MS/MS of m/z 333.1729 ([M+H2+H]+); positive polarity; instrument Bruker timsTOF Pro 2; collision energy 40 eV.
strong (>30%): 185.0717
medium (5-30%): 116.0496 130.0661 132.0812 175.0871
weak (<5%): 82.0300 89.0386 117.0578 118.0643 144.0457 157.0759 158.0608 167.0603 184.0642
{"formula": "C17H22N4OS", "fragments": "185.0717 C11H9N2O+, 175.0871 C10H11N2O+, 132.0812 C9H10N+", "rdbe": "9", "name": "1-methyl-N-{2-methyl-5-[(thiomorpholin-4-yl)methyl]phenyl}-1H-pyrazole-4-carboxamide", "smiles": "Cc1ccc(CN2CCSCC2)cc1NC(=O)c1cnn(C)c1"}
